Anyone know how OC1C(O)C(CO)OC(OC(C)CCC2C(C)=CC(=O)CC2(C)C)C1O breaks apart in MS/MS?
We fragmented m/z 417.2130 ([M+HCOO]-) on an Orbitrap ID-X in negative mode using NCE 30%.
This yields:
m/z 44.998 I 100 <CHO2->; m/z 71.013 I 3 <C3H3O2->; m/z 101.024 I 5 <C4H5O3->; m/z 113.024 I 2 <C5H5O3->; m/z 145.029 I 4; m/z 161.045 I 4 <C6H9O5->; m/z 371.206 I 2 <C19H31O7->
